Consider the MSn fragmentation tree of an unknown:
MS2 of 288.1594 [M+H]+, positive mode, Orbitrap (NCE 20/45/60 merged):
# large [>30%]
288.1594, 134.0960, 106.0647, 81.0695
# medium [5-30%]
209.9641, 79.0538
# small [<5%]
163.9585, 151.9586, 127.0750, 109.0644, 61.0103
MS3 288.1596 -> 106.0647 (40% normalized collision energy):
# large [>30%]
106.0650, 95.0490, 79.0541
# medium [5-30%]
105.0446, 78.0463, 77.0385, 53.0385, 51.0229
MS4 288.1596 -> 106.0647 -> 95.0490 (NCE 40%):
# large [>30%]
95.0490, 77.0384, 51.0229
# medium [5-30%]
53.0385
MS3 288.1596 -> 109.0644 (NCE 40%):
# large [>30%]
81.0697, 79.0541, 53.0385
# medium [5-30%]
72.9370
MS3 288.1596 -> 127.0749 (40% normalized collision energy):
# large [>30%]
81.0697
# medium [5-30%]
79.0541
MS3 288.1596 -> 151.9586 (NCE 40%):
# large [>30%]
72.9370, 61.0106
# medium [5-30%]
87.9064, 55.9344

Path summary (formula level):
C17H22NO3+ -(C10H14O3)-> C7H8N+
C17H22NO3+ -(C10H13NO2)-> C7H9O+
C17H22NO3+ -(C10H11NO)-> C7H11O2+
{"formula": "C17H21NO3", "smiles": "O=C(O)C1CCC(C(=O)N2CCCc3ccccc32)CC1"}
